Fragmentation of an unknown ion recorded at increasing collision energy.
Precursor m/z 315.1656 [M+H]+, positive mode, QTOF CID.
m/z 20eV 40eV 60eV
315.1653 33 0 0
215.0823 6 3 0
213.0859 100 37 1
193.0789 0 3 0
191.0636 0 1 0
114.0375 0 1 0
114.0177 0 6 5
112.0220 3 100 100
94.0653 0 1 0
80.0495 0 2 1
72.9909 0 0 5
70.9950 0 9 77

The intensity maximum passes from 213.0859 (C10H14FN2S+) at low energy to 112.0220 (C5H6NS+) at high energy.
1. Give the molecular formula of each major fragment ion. 213.0859 C10H14FN2S+; 112.0220 C5H6NS+
2. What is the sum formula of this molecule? C14H23FN4OS
3. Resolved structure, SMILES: CNC(=O)CN(C)CC1CC(F)CN1Cc1csc(C)n1
